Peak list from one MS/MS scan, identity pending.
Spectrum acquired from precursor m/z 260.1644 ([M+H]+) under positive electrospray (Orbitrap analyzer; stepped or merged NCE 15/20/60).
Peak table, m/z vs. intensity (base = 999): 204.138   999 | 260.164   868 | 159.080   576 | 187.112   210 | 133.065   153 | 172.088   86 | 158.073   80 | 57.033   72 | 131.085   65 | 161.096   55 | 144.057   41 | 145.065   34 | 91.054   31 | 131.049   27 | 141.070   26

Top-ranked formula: C16H21NO2. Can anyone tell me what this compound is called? Ramelteon. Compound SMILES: CCC(=O)NCCC1CCc2ccc3c(c21)CCO3.
